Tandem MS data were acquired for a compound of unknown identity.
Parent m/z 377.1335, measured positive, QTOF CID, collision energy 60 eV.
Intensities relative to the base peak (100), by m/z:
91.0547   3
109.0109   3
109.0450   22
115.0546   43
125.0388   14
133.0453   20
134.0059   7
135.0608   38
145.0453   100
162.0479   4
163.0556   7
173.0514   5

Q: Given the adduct [M+H]+, what is the neutral mass? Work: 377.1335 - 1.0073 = 376.1262 Da.
128 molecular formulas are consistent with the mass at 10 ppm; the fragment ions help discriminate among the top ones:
C17H15F3N6O +0.7 ppm, 96%
C19H19ClF2N4 -1.1 ppm, 100%
C19H21FN2O3S +1.4 ppm, 100%
C14H16F4N6O2 -2.3 ppm, 100%
Tie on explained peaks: C19H21FN2O3S vs C19H19ClF2N4. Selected C19H21FN2O3S at +1.4 ppm, RDBE 10.
So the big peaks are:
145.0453 C10H6F+, loss of C9H16N2O3S
135.0608 C9H8F+, loss of C10H14N2O3S
133.0453 C9H6F+, loss of C10H16N2O3S
115.0546 C9H7+, loss of C10H15FN2O3S
109.0450 C7H6F+, loss of C12H16N2O3S; fluorobenzyl
Bond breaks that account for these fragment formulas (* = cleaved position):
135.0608 *C1CC1c1ccccc1F
133.0453 *C1CC1c1ccccc1F
115.0546 *c1ccccc1C1CC1*
109.0450 *C(*)c1ccccc1F
Thus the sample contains N-{[2-(dimethylsulfamoyl)phenyl]methyl}-2-(2-fluorophenyl)cyclopropane-1-carboxamide (C19H21FN2O3S), drawn as CN(C)S(=O)(=O)c1ccccc1CNC(=O)C1CC1c1ccccc1F.
